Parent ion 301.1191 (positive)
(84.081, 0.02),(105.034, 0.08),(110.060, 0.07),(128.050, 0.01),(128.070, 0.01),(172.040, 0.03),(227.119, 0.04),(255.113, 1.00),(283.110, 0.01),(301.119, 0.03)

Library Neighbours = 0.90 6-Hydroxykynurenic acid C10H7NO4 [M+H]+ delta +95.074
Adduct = [M+H]+
Neutral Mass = 300.1110
Formula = C16H16N2O4
Precursor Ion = C16H17N2O4+
Neutral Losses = CH2O2 (formic acid (or H2O + CO)) to 255.113
Smiles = O=C(O)C1CCCCN1C(=O)c1cc(-c2ccccc2)on1
Instrument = Bruker timsTOF Pro 2
Collision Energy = 20 eV
Ccs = 170.7
